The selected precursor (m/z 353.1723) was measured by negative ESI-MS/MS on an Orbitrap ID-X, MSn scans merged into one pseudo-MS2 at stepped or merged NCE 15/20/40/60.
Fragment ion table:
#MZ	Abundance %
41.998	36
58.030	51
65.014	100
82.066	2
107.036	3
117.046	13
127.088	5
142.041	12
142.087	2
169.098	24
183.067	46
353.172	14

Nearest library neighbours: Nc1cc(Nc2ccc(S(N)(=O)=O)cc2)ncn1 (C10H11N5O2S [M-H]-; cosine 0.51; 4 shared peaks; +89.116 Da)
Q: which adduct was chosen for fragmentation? [M-H]-
Q: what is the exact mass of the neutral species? 354.1804
Which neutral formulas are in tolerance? C17H32ClFO2S (+0.1 ppm), C14H27FN2O7 (-1.8 ppm), C18H22N6O2 (-2.4 ppm), C26H23F (+3.4 ppm), C18H24F6 (+3.8 ppm); 26 CHNOPSFCl formulas within 5 ppm
What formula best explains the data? C18H22N6O2
Peak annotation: 142.041 C8H4N3-, 117.046 C7H5N2-, 65.014 C3HN2-, 58.030 C2H4NO-, 41.998 CNO-
Identify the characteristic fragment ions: 41.998 = cyanate
Hydrogen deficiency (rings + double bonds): 11
Structural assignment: CC(=O)NC(CC(C)C)c1nc(Cc2nncn2-c2ccccc2)no1
What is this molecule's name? N-[(1S)-3-methyl-1-{3-[(4-phenyl-4H-1,2,4-triazol-3-yl)methyl]-1,2,4-oxadiazol-5-yl}butyl]acetamide
